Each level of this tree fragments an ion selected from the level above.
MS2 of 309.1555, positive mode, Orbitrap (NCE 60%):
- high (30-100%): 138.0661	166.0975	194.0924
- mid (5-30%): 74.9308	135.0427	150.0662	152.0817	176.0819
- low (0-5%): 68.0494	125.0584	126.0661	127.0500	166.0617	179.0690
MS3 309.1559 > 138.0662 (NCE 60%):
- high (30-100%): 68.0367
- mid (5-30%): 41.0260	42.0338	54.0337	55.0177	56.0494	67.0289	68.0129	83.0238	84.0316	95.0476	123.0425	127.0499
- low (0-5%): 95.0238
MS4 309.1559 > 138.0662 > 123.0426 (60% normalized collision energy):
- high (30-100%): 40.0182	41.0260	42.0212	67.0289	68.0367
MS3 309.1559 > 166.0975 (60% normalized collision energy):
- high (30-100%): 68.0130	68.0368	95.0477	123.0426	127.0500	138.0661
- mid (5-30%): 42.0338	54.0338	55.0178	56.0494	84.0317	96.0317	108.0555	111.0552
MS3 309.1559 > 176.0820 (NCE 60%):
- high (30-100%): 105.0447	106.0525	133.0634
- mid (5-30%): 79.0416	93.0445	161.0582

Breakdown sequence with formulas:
C14H21N4O4+ -(C8H13NO3)-> C6H8N3O+ -(CH3)-> C5H5N3O+
C14H21N4O4+ -(C6H9NO3)-> C8H12N3O+
C14H21N4O4+ -(C5H11NO3)-> C9H10N3O+
Fragmented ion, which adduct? [M+H]+. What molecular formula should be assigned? C14H20N4O4. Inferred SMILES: COc1cnc(N2CCOC(C(=O)N3CCOCC3)C2)nc1.
